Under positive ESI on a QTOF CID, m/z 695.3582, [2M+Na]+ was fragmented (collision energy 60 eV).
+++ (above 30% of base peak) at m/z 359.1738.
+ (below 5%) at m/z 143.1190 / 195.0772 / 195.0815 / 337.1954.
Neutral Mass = 336.1838
Formula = C21H24N2O2
Fragments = 359.1738 C21H24N2NaO2+, 143.1190 C7H15N2O+
Smiles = CC(=O)N1CCCN(C(=O)C2CC2c2ccc3ccccc3c2)CC1
